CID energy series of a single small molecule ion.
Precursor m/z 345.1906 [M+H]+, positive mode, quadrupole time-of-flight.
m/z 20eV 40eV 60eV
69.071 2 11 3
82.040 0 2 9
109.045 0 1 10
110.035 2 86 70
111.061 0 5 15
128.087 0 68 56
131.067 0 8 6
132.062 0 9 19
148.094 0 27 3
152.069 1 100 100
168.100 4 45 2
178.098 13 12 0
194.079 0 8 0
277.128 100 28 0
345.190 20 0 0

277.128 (C11H16F3N4O+) is most intense at low collision energy but is overtaken by 152.069 (C6H9F3N+) at high collision energy.
Which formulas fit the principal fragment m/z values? 277.128 C11H16F3N4O+; 178.098 C9H12N3O+; 168.100 C7H13F3N+; 152.069 C6H9F3N+; 148.094 C7H12F2N+; 132.062 C6H8F2N+; 128.087 C7H11FN+; 111.061 C7H8F+
Formula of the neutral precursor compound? C16H23F3N4O
Molecular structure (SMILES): CC(C1CC1)n1cc(NC(=O)N2CCC(C(F)(F)F)C2(C)C)cn1
